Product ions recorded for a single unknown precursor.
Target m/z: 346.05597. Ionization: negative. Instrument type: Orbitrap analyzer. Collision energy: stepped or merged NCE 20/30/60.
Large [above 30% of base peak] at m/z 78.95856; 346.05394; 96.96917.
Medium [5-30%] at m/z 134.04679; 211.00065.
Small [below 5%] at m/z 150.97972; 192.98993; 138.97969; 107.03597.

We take [M-H]-, so the intact neutral weighs 346.05597 + 1.0073 = 347.0632 Da.
Taking C10H14N5O7P from the 48 candidates at 5 ppm (+0.5 ppm error, RDBE 7).
Consistent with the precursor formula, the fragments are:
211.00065 C5H8O7P-, loss of C5H5N5
150.97972 C3H4O5P-, loss of C7H9N5O2
134.04679 C5H4N5-, loss of C5H9O7P; deprotonated adenine
96.96917 H2O4P-, loss of C10H11N5O3; dihydrogen phosphate
78.95856 O3P-, loss of C10H13N5O4; metaphosphate
Portions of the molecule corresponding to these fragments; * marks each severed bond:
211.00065 *C1OC(COP(=O)(O)O)C(O)C1O
150.97972 *C(O)C(*)COP(=O)(O)O
134.04679 *n1cnc2c(N)ncnc21
96.96917 *OP(=O)(O)O
Identity: 5'-adenylic acid, C10H14N5O7P, structure Nc1ncnc2c1ncn2C1OC(COP(=O)(O)O)C(O)C1O.
Closely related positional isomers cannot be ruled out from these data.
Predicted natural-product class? Carbohydrates / Nucleosides / Purine nucleos(t)ides
Organisms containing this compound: Homo sapiens, Caenorhabditis elegans and 2 more
